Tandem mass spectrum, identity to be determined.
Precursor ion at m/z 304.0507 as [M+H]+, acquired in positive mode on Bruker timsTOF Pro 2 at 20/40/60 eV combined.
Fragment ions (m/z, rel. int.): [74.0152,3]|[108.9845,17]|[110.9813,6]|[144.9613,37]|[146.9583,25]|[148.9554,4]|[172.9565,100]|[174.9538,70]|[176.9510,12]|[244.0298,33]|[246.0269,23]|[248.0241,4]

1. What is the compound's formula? C13H15Cl2NO3
2. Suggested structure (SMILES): COC(=O)C(NC(=O)c1ccc(Cl)cc1Cl)C(C)C
3. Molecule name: methyl (2S)-2-[(2,4-dichlorophenyl)formamido]-3-methylbutanoate
